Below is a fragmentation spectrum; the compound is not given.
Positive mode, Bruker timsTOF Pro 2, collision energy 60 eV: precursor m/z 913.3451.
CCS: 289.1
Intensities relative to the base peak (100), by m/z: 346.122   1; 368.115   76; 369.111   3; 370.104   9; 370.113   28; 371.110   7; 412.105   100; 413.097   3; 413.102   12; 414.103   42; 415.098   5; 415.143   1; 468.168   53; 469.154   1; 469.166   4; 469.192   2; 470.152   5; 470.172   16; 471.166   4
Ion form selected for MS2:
[2M+Na]+
Precursor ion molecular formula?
C46H56Cl2N6NaO8+
Q: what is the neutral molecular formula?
C23H28ClN3O4
Detected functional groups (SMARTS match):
amide, carbamate, benzene ring, pyrrolidine, aryl chloride
Structure, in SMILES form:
CC(C)(C)OC(=O)NC1CCCC2CN(C(=O)c3ncoc3-c3ccccc3Cl)CC21
